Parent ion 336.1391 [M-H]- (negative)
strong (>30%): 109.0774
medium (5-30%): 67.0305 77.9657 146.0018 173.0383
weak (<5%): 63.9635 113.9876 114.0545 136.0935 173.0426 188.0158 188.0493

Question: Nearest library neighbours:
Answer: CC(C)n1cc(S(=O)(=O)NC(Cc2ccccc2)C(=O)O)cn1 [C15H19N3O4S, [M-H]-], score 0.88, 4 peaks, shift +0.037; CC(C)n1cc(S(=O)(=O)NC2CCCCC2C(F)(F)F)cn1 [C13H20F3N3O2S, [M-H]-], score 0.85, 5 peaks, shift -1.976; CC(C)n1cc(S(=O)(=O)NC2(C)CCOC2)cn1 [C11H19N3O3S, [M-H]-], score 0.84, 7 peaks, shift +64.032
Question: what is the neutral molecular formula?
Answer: C16H23N3O3S
Question: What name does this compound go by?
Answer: N-(1-hydroxy-3-phenylbutan-2-yl)-1-(propan-2-yl)-1H-imidazole-4-sulfonamide
Question: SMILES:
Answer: CC(c1ccccc1)C(CO)NS(=O)(=O)c1cn(C(C)C)cn1
Question: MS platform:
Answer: Bruker timsTOF Pro 2
Question: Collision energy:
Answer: 60 eV
Question: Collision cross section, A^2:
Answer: 185.5
